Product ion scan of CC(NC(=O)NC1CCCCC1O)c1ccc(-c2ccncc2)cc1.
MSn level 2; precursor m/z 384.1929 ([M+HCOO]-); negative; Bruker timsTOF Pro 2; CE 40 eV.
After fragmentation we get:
[[112.077, 23](C6H10NO-) [140.072, 100](C7H10NO2-) [154.067, 81](C11H8N-) [182.060, 11] [207.081, 6] [222.105, 15](C14H12N3-) [223.088, 6](C14H11N2O-) [338.186, 6](C20H24N3O2-)]
